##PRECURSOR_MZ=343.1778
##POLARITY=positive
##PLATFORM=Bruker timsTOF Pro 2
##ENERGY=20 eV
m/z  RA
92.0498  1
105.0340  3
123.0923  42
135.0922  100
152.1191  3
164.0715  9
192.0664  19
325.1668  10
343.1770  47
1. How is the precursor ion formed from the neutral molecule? [M+H]+
2. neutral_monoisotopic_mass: 342.1692
3. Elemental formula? C18H22N4O3
4. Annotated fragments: 325.1668 C18H21N4O2+, 192.0664 C10H10NO3+, 164.0715 C9H10NO2+, 135.0922 C8H11N2+, 123.0923 C7H11N2+
5. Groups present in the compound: amide; alcohol; benzene ring; pyridine
6. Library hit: N-{[2-(dimethylamino)pyridin-3-yl]methyl}-3-hydroxy-2-(phenylformamido)propanamide
7. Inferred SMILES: CN(C)c1ncccc1CNC(=O)C(CO)NC(=O)c1ccccc1
